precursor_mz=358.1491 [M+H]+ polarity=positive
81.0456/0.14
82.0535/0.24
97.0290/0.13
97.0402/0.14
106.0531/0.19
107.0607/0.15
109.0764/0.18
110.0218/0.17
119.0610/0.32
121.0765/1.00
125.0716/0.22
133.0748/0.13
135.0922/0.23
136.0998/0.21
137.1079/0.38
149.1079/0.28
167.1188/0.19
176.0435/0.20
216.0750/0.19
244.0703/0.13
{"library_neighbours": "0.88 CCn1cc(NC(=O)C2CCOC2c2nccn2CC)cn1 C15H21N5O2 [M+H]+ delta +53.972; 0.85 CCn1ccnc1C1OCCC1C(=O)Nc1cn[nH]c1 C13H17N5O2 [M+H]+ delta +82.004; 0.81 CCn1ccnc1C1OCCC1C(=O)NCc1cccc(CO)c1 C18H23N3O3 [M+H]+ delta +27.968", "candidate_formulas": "C17H22ClF2N3O (-0.3 ppm), C15H18F3N5O2 (+1.6 ppm), C13H29ClN3O2PS (+3.3 ppm), C14H26ClF2N3OS (-9.8 ppm); 67 CHNOPSFCl formulas within 10 ppm", "formula": "C15H18F3N5O2", "fragments": "149.1079 C9H13N2+, 137.1079 C8H13N2+, 135.0922 C8H11N2+, 121.0765 C7H9N2+, 82.0535 C4H6N2+", "smiles": "CCn1ccnc1C1OCCC1C(=O)Nc1cnn(CC(F)(F)F)c1", "instrument": "Bruker timsTOF Pro 2", "collision_energy": "60 eV", "ccs": "184.1"}
